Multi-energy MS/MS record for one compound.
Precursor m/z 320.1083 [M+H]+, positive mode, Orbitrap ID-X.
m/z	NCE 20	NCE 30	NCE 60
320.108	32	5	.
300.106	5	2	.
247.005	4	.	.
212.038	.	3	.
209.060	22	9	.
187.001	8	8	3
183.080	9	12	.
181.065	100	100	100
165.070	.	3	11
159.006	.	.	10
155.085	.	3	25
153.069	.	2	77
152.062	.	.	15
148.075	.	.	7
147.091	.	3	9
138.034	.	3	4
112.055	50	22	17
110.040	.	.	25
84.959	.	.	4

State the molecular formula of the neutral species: C20H14FNO2. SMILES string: O=C(Cc1coc2ccc3ccccc3c12)Nc1ccccc1F. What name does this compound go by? N-(2-fluorophenyl)-2-naphtho[2,1-b]furan-1-ylacetamide.
